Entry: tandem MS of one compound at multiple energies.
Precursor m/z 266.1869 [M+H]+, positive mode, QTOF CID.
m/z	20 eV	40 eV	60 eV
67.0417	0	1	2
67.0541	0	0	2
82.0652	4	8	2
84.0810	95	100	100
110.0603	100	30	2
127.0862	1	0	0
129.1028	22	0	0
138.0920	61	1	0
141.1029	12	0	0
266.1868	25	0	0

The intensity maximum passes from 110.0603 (C6H8NO+) at low energy to 84.0810 (C5H10N+) at high energy.
1. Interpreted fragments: 141.1029 C7H13N2O+, 138.0920 C8H12NO+, 129.1028 C6H13N2O+, 110.0603 C6H8NO+, 84.0810 C5H10N+
2. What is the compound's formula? C14H23N3O2
3. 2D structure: CCc1noc(CC)c1CNC(=O)C1CCCCN1
